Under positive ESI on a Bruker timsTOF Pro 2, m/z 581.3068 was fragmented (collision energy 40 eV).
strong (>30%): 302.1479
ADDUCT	[2M+Na]+
FORMULA	C14H21N3O3
FRAGMENTS	302.1479 C14H21N3NaO3+
